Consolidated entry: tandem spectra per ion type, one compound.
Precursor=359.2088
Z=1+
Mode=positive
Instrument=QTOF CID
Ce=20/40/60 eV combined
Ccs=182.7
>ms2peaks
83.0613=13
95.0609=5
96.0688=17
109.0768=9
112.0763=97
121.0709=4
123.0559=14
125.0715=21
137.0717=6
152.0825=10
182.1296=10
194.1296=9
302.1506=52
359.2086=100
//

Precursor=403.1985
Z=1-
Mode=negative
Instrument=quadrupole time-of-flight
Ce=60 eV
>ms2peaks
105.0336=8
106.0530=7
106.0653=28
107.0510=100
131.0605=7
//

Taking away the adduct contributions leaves 358.2015 from 359.2088 as [M+H]+; 358.2003 from 403.1985 as [M+HCOO]-.
Question: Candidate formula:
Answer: C19H26N4O3
Question: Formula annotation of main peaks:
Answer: from the [M+H]+ precursor, 302.1506 C16H20N3O3+, 125.0715 C6H9N2O+, 123.0559 C6H7N2O+, 112.0763 C6H10NO+, 96.0688 C5H8N2+
Question: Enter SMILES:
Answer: Cc1ccc(OCC(=O)NCC2OCCN(C)C2c2cncn2C)cc1
Question: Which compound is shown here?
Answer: N-{[(2S,3S)-4-methyl-3-(1-methyl-1H-imidazol-5-yl)morpholin-2-yl]methyl}-2-(4-methylphenoxy)acetamide
